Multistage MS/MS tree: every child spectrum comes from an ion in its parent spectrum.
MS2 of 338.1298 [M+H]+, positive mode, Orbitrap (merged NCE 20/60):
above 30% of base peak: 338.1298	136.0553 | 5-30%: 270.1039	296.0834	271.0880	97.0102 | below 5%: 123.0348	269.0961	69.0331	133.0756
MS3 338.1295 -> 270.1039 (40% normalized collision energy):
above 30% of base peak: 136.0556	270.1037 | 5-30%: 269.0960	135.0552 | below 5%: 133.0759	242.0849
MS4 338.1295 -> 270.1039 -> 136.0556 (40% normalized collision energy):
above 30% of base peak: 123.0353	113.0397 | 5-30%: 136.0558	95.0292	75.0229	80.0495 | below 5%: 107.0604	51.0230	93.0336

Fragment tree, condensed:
C19H17FN3O2+ -(C4H4O)-> C15H13FN3O+
What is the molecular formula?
C19H16FN3O2
2D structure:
Cc1nc2ccc(NC(=O)C3CC3)cc2c(=O)n1-c1ccc(F)cc1
